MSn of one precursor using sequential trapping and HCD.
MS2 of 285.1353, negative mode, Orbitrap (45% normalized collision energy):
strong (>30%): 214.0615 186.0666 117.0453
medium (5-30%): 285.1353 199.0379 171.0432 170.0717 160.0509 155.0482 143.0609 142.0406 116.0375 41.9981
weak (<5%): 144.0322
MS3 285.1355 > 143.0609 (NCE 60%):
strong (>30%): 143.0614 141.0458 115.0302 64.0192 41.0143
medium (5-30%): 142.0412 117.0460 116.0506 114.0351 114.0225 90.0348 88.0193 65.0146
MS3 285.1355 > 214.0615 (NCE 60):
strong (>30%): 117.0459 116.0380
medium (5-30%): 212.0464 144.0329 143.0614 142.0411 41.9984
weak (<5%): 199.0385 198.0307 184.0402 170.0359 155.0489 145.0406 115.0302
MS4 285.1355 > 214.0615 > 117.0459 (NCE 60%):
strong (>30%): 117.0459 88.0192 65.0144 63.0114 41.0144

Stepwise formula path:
C15H17N4O2- -(C4H9N)-> C11H8N3O2- -(C4H3NO2)-> C7H5N2-
1. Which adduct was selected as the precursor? [M-H]-
2. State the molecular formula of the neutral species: C15H18N4O2
3. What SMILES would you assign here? CC(NC(=O)c1ccc2cn[nH]c2c1)C(=O)N1CCCC1
